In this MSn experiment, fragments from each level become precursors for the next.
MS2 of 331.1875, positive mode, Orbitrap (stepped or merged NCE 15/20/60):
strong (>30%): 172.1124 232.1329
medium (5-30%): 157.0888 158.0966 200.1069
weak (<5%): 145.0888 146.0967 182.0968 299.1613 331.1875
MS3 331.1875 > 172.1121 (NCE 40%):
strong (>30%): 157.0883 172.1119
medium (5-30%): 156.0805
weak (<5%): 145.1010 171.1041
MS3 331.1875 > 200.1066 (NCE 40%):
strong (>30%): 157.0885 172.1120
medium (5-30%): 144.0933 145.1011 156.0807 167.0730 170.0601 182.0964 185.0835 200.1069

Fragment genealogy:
C16H23N6O2+ -(C4H9N5O2)-> C12H14N+
C16H23N6O2+ -(C3H9N5O)-> C13H14NO+
- The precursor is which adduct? [M+H]+
- Give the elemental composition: C16H22N6O2
- Give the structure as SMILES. COC(=O)N1CCCC(Nc2nnn(C)n2)c2cc(C)cc(C)c21
